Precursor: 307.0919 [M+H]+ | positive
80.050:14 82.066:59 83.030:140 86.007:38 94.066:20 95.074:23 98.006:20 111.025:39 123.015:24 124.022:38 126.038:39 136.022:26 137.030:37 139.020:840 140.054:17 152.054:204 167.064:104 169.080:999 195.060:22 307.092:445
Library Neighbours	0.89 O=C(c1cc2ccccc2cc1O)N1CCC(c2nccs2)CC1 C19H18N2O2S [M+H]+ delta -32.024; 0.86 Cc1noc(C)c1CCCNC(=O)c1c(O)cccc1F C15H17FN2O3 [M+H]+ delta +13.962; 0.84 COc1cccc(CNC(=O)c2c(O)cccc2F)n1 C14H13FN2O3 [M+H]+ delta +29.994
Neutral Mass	306.0838
Formula	C15H15FN2O2S
Fragments	139.020 C7H4FO2+, 126.038 C6H8NS+, 111.025 C6H4FO+, 83.030 C5H4F+, 82.066 C5H8N+
Smiles	O=C(c1c(O)cccc1F)N1CCC(c2nccs2)CC1
Name	3-fluoro-2-[4-(1,3-thiazol-2-yl)piperidine-1-carbonyl]phenol
Instrument	Bruker timsTOF Pro 2
Collision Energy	stepped 20/40/60 eV
Ccs	163.1
